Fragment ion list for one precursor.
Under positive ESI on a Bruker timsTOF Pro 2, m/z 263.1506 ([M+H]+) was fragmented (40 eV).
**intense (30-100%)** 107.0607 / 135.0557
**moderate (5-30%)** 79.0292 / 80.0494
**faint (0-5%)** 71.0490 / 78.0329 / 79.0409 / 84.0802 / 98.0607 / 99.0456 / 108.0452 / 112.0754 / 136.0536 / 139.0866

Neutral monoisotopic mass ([M+H]+): 263.1506 - 1.0073 = 262.1433 Da
10 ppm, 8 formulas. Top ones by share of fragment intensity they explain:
C13H18N4O2 +1.3 ppm, 100%
C10H19FN4O3 -3.0 ppm, 20%
C8H19ClN8 +4.6 ppm, 67%
C11H23N2O3P -5.0 ppm, 18%
C12H23ClN2O2 -5.7 ppm, 6%
The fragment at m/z 98.0607 argues against C8H19ClN8, since only C13H18N4O2 gives a fit, namely C5H8NO+.
Looks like C13H18N4O2 is the answer: fragments fit, +1.3 ppm, RDBE 7.
Sub-formulas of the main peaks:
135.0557 C7H7N2O+, loss of C6H12N2O
108.0452 C6H6NO+, loss of C7H13N3O
107.0607 C6H7N2+, loss of C7H12N2O2
80.0494 C5H6N+, loss of C8H13N3O2
79.0292 C4H3N2+, loss of C9H16N2O2
71.0490 C4H7O+, loss of C9H12N4O
Explained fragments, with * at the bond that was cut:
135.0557 *C(=O)c1cncnc1CC
107.0607 *c1cncnc1CC
79.0292 *c1cncnc1*
The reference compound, CCc1ncncc1C(=O)NC1CCC(=O)N(C)C1, has the formula C13H18N4O2.
